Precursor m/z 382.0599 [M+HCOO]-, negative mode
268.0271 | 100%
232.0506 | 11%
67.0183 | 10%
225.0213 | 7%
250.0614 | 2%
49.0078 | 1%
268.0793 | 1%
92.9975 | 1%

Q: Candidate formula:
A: C18H12ClN3O2
Q: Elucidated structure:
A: c12ccccc1nc(-c1cc(NC(=O)c3ccco3)ccc1Cl)[nH]2
Q: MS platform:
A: Orbitrap ID-X
Q: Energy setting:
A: 60% (normalized)
